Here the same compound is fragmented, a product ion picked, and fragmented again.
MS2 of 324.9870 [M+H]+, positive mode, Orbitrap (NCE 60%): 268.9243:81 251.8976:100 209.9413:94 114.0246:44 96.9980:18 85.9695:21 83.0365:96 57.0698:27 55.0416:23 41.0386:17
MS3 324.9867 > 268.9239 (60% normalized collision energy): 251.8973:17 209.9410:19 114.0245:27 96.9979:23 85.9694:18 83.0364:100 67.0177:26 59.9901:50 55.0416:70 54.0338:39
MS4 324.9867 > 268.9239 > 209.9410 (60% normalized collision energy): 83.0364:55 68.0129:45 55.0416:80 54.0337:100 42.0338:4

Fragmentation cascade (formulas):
C9H14IN2OS+ -(C4H8)-> C5H6IN2OS+ -(CHNS)-> C4H5INO+
Question: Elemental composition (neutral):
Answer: C9H13IN2OS
Question: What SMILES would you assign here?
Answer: c1(C)[nH]c(SCCCC)nc(=O)c1I
